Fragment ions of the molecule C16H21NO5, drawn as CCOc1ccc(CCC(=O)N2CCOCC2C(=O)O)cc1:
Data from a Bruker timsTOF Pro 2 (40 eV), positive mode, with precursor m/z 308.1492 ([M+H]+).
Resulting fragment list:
**STRONG (>30%)** 86.060,107.049,135.081
**MEDIUM (5-30%)** 132.066,184.076
**WEAK (<5%)** 77.039,121.065
Collision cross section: 174.1
